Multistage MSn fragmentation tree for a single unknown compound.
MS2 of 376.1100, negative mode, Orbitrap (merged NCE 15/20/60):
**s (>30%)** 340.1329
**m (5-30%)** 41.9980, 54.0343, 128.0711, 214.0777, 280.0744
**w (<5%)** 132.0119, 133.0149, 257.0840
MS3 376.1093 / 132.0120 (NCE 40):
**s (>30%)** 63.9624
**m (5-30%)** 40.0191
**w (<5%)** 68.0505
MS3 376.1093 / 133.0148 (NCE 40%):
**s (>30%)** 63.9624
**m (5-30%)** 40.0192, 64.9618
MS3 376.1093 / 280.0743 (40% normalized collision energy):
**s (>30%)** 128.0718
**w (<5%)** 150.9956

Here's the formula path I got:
C16H16ClFN7O-, minus C3H9ClO gives C13H7FN7-
Ion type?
[M+Cl]-
Best-fit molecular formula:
C16H16FN7O
What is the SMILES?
Cn1nncc1C(=O)NC1CCc2nnc(-c3ccc(F)cc3)n2C1
